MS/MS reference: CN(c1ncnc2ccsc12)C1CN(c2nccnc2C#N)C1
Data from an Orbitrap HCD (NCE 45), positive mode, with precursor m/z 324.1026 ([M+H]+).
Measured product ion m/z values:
151.0320/100  192.0586/61  159.0661/21  166.0430/8  324.1021/6  131.0348/6  190.0431/4  94.0395/2
